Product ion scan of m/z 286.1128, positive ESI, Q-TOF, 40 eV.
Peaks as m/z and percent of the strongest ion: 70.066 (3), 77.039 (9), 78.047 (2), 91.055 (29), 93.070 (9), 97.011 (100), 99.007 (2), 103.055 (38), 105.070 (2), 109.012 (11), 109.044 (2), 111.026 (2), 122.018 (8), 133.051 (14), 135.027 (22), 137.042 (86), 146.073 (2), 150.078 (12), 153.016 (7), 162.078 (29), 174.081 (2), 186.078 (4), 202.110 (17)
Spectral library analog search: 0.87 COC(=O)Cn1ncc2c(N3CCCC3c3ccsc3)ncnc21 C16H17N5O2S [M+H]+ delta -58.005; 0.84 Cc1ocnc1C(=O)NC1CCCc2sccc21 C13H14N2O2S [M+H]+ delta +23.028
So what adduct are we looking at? [M+H]+
Possible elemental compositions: C14H15N5S (+2.5 ppm), C13H17ClFN3O (+3.9 ppm), C8H17F2N5O2S (-5.5 ppm), C16H16ClN3 (+7.9 ppm); 26 CHNOPSFCl formulas within 10 ppm
Q: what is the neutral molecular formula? C14H15N5S
Peak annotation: 162.078 C7H8N5+, 137.042 C8H9S+, 97.011 C5H5S+
Compound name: 1-{1-methyl-1H-pyrazolo[3,4-d]pyrimidin-4-yl}-2-(thiophen-3-yl)pyrrolidine
Output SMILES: Cn1ncc2c(N3CCCC3c3ccsc3)ncnc21
